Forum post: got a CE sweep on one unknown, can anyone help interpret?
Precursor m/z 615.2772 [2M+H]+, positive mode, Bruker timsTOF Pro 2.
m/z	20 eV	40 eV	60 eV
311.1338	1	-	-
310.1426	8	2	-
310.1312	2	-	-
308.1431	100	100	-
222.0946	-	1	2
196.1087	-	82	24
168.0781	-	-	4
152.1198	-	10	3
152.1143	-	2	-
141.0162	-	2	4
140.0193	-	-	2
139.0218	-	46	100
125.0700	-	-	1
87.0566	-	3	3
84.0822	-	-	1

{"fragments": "196.1087 C9H14N3O2+; 139.0218 C7H7OS+", "formula": "C15H21N3O2S", "smiles": "c1(C(=O)N2CCC(N3CCNC3=O)CC2)ccc(CC)s1"}
